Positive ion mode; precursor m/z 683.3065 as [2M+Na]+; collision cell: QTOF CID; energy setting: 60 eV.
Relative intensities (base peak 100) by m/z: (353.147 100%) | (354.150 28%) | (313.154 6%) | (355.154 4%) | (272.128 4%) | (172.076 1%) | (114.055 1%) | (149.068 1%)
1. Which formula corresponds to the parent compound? C18H22N2O4
2. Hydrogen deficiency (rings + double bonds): 9
3. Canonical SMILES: CNC(=O)C1(COC)CCCN1C(=O)c1cc2cc(C)ccc2o1
4. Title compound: 2-(methoxymethyl)-N-methyl-1-(5-methyl-1-benzofuran-2-carbonyl)pyrrolidine-2-carboxamide
